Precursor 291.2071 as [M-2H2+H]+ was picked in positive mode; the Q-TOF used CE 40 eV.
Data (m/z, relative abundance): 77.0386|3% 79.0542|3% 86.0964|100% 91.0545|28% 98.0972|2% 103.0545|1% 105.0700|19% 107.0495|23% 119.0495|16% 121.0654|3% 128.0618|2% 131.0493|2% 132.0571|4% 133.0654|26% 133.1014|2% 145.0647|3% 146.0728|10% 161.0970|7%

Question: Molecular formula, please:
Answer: C17H30N2O2
Question: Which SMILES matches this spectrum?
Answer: O=C(NC1CCCC(CO)C1)C1CN(C2CCCCC2)C1
Question: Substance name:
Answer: 1-cyclohexyl-N-[3-(hydroxymethyl)cyclohexyl]azetidine-3-carboxamide
